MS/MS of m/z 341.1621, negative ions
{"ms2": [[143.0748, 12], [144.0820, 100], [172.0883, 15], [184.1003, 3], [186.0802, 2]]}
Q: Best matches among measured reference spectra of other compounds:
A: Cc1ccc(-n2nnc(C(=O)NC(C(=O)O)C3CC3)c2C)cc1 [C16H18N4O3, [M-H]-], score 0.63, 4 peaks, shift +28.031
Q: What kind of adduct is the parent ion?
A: [M-H]-
Q: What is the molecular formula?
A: C18H22N4O3
Q: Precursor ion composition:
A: C18H21N4O3-
Q: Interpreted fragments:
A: 172.0883 C10H10N3-
Q: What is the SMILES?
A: Cc1ccc(-n2nnc(C(=O)N(CC(C)C(=O)O)C3CC3)c2C)cc1
Q: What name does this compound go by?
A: 3-{N-cyclopropyl-1-[5-methyl-1-(4-methylphenyl)-1H-1,2,3-triazol-4-yl]formamido}-2-methylpropanoic acid
Q: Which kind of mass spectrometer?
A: Bruker timsTOF Pro 2
Q: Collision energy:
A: 40 eV
Q: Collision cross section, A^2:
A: 185.4
